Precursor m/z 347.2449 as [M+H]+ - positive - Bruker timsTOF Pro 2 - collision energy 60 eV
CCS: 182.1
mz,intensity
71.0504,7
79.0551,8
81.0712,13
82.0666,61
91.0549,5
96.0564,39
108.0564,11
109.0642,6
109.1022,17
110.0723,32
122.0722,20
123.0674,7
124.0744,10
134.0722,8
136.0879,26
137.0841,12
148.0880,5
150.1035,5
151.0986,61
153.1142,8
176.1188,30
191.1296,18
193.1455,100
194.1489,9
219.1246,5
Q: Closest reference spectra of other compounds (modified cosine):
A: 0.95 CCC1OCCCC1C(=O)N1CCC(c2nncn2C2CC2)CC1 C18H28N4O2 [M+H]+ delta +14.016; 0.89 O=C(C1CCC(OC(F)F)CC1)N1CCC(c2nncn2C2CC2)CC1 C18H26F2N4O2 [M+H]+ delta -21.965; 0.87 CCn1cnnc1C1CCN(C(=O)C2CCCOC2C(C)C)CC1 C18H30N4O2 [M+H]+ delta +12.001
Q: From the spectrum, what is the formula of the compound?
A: C19H30N4O2
Q: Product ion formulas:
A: 193.1455 C10H17N4+, 151.0986 C7H11N4+, 110.0723 C5H8N3+, 96.0564 C4H6N3+, 82.0666 C5H8N+
Q: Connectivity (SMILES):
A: N1(C(=O)C2CCCOC2C(C)C)CCC(c2nncn2C2CC2)CC1
